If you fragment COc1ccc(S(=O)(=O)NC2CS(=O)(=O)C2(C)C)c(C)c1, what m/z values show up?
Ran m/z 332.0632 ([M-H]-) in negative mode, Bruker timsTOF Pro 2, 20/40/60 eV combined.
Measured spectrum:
strong [> 30 %]: 254.086. medium [5–30 %]: 106.043, 121.066, 185.028, 226.055. weak [≤ 5 %]: 122.037.
